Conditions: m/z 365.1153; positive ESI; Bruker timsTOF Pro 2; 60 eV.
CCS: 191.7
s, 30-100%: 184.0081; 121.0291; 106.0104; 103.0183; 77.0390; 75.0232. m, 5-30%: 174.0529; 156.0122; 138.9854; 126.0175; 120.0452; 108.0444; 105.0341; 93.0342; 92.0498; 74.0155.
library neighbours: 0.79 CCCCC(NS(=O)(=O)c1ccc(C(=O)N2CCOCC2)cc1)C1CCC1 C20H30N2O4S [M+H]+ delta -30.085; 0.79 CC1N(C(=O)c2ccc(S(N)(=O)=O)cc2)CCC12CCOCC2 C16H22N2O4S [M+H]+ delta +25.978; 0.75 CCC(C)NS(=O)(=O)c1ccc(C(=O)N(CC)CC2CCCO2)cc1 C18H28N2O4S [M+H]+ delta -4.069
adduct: [M+H]+
candidate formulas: C20H17ClN4O (-2.9 ppm), C15H19F3N2O3S (+3.2 ppm), C13H18F6N2OS (+9.9 ppm); 123 CHNOPSFCl formulas within 10 ppm
formula: C15H19F3N2O3S
diagnostic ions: 77.0390 = phenyl
groups: amide; sulfonamide; benzene ring; trifluoromethyl
smiles: C(=O)(NCC(F)(F)F)c1ccc(S(=O)(=O)NC2CCCCC2)cc1
